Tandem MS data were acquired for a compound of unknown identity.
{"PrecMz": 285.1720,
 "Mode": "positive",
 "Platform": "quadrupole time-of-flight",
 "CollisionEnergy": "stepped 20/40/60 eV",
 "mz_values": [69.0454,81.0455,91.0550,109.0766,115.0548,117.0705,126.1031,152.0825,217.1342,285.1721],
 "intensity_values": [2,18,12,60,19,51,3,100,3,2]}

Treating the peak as [M+H]+ leaves a neutral of 285.1720 - 1.0073 = 284.1647 Da.
Got 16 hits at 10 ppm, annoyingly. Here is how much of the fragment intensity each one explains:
C13H21FN4O2 -0.5 ppm, 85%
C16H20N4O +3.6 ppm, 93%
C13H24N4OS -8.3 ppm, 85%
C9H17FN10 +9.0 ppm, 55%
The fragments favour C16H20N4O (+3.6 ppm; RDBE 9).
Consistent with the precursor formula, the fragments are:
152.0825 C7H10N3O+, loss of C9H11N
117.0705 C9H9+, loss of C7H12N4O
115.0548 C9H7+, loss of C7H14N4O
109.0766 C6H9N2+, loss of C10H12N2O
91.0550 C7H7+, loss of C9H14N4O; benzyl/tropylium
81.0455 C4H5N2+, loss of C12H16N2O
These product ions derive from O=C(NCCCn1cccn1)N1CCC1c1ccccc1, molecular formula C16H20N4O.
Be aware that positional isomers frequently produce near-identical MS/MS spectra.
